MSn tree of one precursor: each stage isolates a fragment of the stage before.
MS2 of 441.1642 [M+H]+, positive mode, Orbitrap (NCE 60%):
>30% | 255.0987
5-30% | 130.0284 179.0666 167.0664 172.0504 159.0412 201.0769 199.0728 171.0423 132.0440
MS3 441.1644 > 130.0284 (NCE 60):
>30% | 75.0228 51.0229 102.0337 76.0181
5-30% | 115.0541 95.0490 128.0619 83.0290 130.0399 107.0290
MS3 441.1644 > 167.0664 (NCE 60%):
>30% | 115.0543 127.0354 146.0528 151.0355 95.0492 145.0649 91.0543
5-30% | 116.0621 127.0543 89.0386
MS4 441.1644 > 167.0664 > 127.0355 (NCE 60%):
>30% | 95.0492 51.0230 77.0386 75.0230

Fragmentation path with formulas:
C22H20F3N6O+ -(C14H16F3N5)-> C8H4NO+
C22H20F3N6O+ -(C12H11FN6O)-> C10H9F2+ -(C3H4)-> C7H5F2+
Neutral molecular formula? C22H19F3N6O. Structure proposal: Cn1c(-c2n[nH]c(=O)c3ccccc23)nnc1N1CCC(c2ccc(C(F)(F)F)cc2)C1.
